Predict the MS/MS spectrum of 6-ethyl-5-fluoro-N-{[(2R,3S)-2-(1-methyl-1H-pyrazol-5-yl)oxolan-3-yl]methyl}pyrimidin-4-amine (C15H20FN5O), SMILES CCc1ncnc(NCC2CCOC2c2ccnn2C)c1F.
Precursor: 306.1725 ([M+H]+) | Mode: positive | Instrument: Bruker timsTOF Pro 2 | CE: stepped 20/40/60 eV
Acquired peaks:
[85.032,2];
[95.061,3] C5H7N2+;
[112.043,12] C5H5FN2+;
[122.084,3];
[123.092,5] C7H11N2+;
[127.067,3] C6H8FN2+;
[135.092,3] C8H11N2+;
[139.055,18];
[142.078,2] C6H9FN3+;
[153.103,75] C8H13N2O+;
[154.078,100] C7H9FN3+;
[165.103,8] C9H13N2O+;
[306.173,20] C15H21FN5O+
Collision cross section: 165.3
